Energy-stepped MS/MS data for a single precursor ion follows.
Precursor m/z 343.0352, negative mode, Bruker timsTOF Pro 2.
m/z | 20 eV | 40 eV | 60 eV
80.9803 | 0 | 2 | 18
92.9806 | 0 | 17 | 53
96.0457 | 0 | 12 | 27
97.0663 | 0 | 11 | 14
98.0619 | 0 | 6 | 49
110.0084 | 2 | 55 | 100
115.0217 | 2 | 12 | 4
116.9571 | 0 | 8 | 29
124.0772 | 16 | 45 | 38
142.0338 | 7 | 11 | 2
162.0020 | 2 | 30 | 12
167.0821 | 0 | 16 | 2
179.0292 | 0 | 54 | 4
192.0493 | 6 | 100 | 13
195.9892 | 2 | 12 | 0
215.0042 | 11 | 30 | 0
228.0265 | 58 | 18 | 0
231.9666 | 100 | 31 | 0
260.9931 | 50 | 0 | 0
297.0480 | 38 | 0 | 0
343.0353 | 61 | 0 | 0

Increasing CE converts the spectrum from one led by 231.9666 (C8H7ClNOS2-) to one led by 110.0084 (C5H4NS-).
Adduct	[M-H]-
Fragments	297.0480 C13H14ClN2O2S-; 260.9931 C9H10ClN2OS2-; 231.9666 C8H7ClNOS2-; 215.0042 C8H8ClN2OS-; 195.9892 C8H6NOS2-; 179.0292 C8H7N2OS-; 167.0821 C8H11N2O2-; 162.0020 C8H4NOS-
Formula	C14H17ClN2O2S2
Smiles	O=C(NCc1ccc(Cl)s1)C1CSCN1C(=O)C1CCC1
